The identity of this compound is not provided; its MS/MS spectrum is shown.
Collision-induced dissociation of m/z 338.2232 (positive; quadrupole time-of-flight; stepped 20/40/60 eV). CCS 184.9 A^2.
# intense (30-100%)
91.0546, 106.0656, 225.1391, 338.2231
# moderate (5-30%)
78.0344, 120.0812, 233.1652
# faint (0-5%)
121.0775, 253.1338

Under [M+H]+, neutral M equals 338.2232 - 1.0073 = 337.2159 Da.
Mass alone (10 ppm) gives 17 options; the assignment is C21H27N3O, error +1.5 ppm, RDBE 10.
Fragment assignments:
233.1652 C14H21N2O+, loss of C7H7N
225.1391 C15H17N2+, loss of C6H11NO
120.0812 C8H10N+, loss of C13H18N2O
106.0656 C7H8N+, loss of C14H20N2O
91.0546 C7H7+, loss of C14H21N3O; benzyl/tropylium
Substructure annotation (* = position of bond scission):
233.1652 *N(CC(=O)NC1CCCC1)Cc1ccccc1
225.1391 *CN(Cc1ccccc1)C(C)c1ccccn1
120.0812 *CN(*)Cc1ccccc1
106.0656 *C(C)c1ccccn1
Conclusion: 2-{benzyl[1-(pyridin-2-yl)ethyl]amino}-N-cyclopentylacetamide, C21H27N3O, CC(c1ccccn1)N(CC(=O)NC1CCCC1)Cc1ccccc1.
Similar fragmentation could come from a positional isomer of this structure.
